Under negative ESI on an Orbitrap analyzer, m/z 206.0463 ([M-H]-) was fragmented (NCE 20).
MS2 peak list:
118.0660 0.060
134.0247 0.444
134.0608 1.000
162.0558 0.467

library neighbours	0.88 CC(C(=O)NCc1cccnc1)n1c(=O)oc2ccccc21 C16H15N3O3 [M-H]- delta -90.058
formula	C10H9NO4
neutral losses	CO2 (carbon dioxide) to 162.0558
rdbe	7
smiles	CC(C(=O)O)n1c(=O)oc2ccccc21
